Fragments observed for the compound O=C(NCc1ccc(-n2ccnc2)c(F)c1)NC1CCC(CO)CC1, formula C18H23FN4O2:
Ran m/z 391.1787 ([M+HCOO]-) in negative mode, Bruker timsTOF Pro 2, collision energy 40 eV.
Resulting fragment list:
- s (> 30 %): 161.052 [C9H6FN2-],190.079 [C10H9FN3-]
- m (5–30 %): 141.045 [C9H5N2-],214.066,345.174 [C18H22FN4O2-]
- w (≤ 5 %): 96.083 [C6H10N-],188.084,216.059 [C11H7FN3O-]
Ion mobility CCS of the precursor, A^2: 203.6
